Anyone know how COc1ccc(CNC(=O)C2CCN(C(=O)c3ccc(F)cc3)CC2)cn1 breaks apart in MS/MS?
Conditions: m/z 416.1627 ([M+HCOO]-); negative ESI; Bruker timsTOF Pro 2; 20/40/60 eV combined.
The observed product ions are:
strong (>30%): 370.157 [C20H21FN3O3-]
medium (5-30%): 231.114 [C13H15N2O2-] 206.099 [C12H13FNO-] 138.037 [C7H5FNO-] 95.031 [C6H4F-]
